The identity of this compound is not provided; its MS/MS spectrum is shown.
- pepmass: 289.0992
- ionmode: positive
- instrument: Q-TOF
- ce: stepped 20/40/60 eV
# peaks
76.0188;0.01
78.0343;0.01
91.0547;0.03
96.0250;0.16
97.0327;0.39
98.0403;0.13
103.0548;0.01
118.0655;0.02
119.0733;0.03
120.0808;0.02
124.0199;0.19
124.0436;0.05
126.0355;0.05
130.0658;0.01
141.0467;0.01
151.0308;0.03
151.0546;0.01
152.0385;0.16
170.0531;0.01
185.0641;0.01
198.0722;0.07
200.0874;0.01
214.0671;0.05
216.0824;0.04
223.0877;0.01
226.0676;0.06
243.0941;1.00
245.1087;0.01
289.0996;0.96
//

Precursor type [M+H]+; M(neutral) = 289.0992 - 1.0073 = 288.0919 Da.
45 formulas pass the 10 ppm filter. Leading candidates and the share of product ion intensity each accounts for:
C7H15ClF2N6O2 +2.1 ppm, 70%
C15H13FN2O3 +3.1 ppm, 99%
C8H21N2O5PS +3.6 ppm, 59%
C8H10F2N8O2 +8.5 ppm, 60%
Formula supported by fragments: C15H13FN2O3, +3.1 ppm, RDBE 10.
Observed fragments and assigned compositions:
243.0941 C14H12FN2O+, loss of formic acid (or H2O + CO) (CH2O2)
152.0385 C7H5FN2O+, loss of C8H9O2
124.0199 C6H3FNO+, loss of C9H11NO2
97.0327 C5H4FN+, loss of C10H10NO3
96.0250 C5H3FN+, loss of C10H11NO3
Formula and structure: C15H13FN2O3; O=C(NC(Cc1ccccc1)C(=O)O)c1cncc(F)c1
